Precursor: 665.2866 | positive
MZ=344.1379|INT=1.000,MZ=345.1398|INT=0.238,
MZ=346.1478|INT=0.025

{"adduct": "[2M+Na]+", "neutral_mass": "321.1477", "formula": "C19H19N3O2", "fragments": "344.1379 C19H19N3NaO2+", "instrument": "Bruker timsTOF Pro 2", "collision_energy": "40 eV", "ccs": "249.3"}
